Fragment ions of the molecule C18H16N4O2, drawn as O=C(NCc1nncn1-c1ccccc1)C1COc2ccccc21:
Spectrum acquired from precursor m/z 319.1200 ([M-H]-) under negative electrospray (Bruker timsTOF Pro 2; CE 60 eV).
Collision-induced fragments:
[
119.050 1000 = C8H7O-
117.046 918
133.030 279 = C8H5O2-
117.035 176 = C8H5O-
92.050 117
93.034 106 = C6H5O-
91.055 47 = C7H7-
81.033 23
]
CCS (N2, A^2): 171.1
